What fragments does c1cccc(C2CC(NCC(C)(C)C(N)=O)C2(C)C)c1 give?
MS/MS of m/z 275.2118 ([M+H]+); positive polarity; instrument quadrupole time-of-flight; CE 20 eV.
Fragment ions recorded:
| m/z | rel. int. |
|---|---|
| 159.117 | 999 |
| 275.212 | 783 |
| 188.144 | 708 |
| 117.071 | 433 |
| 100.076 | 95 |
| 117.103 | 87 |
| 131.086 | 52 |
| 157.102 | 21 |
CCS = 171.7
